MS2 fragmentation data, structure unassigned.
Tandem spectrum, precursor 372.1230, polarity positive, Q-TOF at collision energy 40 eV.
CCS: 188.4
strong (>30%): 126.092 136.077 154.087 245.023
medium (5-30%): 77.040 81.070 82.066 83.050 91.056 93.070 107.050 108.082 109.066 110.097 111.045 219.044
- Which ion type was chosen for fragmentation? [M+H]+
- Mass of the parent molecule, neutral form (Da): 371.1149
- Give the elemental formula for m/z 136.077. C8H10NO+
- Best-fit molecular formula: C18H18ClN5O2
- Groups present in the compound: alcohol; nitrile; urea; benzene ring; pyrrolidine; pyrazole; aryl chloride
- What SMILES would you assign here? N#Cc1cc(Cl)ccc1-n1ccc(NC(=O)N2CCC3CCC(O)C32)n1
